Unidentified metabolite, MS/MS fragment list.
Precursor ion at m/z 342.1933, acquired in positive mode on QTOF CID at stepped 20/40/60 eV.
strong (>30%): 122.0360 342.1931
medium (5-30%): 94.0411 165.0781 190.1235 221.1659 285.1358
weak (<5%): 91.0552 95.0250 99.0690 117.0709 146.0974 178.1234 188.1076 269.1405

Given [M+H]+, one obtains M = 342.1933 - 1.0073 = 341.1860 Da.
Neutral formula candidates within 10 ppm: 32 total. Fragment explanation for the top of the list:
C15H24FN5O3 -0.9 ppm, 100%
C16H28N3O3P -2.4 ppm, 100%
C18H23N5O2 +2.5 ppm, 100%
Equal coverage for C18H23N5O2 and C15H24FN5O3 in the MS/MS; the formula we report is C18H23N5O2 (+2.5 ppm, RDBE 10).
Top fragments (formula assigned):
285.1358 C15H17N4O2+, loss of C3H7N
221.1659 C13H21N2O+, loss of C5H3N3O
190.1235 C12H16NO+, loss of C6H8N4O
165.0781 C7H9N4O+, loss of C11H15NO
122.0360 C5H4N3O+, loss of C13H20N2O
94.0411 C4H4N3+, loss of C14H20N2O2
Record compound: 4-amino-N-methyl-N-{[(2S,3S)-4-methyl-3-phenylmorpholin-2-yl]methyl}pyrimidine-5-carboxamide [C18H23N5O2] CN(CC1OCCN(C)C1c1ccccc1)C(=O)c1cncnc1N
